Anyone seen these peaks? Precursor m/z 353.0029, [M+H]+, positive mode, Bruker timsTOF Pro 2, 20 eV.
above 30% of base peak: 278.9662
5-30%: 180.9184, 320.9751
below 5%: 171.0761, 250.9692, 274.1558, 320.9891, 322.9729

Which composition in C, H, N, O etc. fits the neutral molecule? C11H13ClN2O5S2. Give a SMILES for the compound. COC(=O)CC1C(=O)NCCN1S(=O)(=O)c1ccc(Cl)s1.
